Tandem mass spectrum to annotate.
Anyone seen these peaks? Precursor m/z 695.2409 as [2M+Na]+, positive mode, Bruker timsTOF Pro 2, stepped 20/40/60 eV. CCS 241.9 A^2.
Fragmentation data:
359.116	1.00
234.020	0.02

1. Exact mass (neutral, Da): 336.1256
2. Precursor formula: C30H40N8NaO6S2+
3. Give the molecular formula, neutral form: C15H20N4O3S
4. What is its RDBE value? 8
5. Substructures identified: sulfone; urea; benzene ring; pyrazole
6. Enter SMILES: CN(Cc1cnn(C)c1)C(=O)NCc1ccc(S(C)(=O)=O)cc1
